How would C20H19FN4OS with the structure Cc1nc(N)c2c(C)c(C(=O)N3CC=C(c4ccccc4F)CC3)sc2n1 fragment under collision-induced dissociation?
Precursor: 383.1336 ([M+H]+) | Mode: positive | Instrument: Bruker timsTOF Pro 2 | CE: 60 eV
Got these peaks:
peak 218.0390 10 C10H8N3OS+, peak 206.0389 60 C9H8N3OS+, peak 178.0440 53, peak 165.0122 18, peak 163.0327 6 C8H7N2S+, peak 146.0528 6 C10H7F+, peak 137.0173 100, peak 110.0062 8
Ion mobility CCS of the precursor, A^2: 198.3
